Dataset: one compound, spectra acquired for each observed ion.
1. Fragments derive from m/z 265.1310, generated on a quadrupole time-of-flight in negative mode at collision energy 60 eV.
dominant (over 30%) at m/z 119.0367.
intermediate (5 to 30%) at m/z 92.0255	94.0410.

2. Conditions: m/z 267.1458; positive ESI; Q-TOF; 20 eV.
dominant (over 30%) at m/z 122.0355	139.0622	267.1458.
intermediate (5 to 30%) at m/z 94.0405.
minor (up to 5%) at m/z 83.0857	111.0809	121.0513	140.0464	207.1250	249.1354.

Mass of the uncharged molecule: 266.1383 from 265.1310 as [M-H]-; 266.1385 from 267.1458 as [M+H]+.
formula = C12H18N4O3
fragments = from the [M+H]+ precursor, 207.1250 C10H15N4O+, 139.0622 C5H7N4O+, 122.0355 C5H4N3O+, 111.0809 C7H11O+, 94.0405 C4H4N3+
smiles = CCC(CC)(CC(=O)O)NC(=O)c1nccnc1N
